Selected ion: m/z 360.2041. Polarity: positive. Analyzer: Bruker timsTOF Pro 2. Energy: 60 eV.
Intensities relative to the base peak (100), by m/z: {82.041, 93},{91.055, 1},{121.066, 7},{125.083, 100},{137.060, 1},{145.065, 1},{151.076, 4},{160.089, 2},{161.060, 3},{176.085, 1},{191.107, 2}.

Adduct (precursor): [M+H]+
Provide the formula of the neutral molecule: C18H25N5O3
Give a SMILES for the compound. COc1ccc(C2CCCN2C(=O)CN(C)Cc2nnc[nH]2)c(OC)c1
